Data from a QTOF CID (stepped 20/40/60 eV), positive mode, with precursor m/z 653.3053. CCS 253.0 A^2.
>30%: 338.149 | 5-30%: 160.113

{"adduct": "[2M+Na]+", "neutral_mass": "315.1583", "formula": "C17H21N3O3", "fragments": "338.149 C17H21N3NaO3+; 160.113 C11H14N+", "groups": "carboxylic acid; tertiary amine; aniline nitrogen; benzene ring; piperidine", "smiles": "C1(N(C)Cc2nc(C(=O)O)co2)CCCN(c2ccccc2)C1"}
